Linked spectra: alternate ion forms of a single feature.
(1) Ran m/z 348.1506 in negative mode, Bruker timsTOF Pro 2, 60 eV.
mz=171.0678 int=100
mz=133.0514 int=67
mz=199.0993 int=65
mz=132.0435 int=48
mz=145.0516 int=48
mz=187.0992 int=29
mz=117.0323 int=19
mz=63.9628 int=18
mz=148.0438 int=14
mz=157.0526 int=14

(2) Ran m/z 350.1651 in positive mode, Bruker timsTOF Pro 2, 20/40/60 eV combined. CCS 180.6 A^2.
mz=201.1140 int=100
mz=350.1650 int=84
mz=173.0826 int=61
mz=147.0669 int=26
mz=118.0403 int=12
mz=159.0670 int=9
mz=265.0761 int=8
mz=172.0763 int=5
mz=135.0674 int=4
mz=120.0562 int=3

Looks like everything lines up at 349.1579 from 348.1506 as [M-H]-; 349.1578 from 350.1651 as [M+H]+ neutral.
What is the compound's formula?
C16H23N5O2S
Assigned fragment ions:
from the [M-H]- precursor, 199.0993 C11H11N4-, 187.0992 C10H11N4-, 171.0678 C9H7N4-, 145.0516 C7H5N4-, 133.0514 C6H5N4-
So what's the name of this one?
N-cyclopentyl-1-{3H-imidazo[4,5-c]pyridin-4-yl}piperidine-3-sulfonamide
Assigned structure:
O=S(=O)(NC1CCCC1)C1CCCN(c2nccc3nc[nH]c23)C1
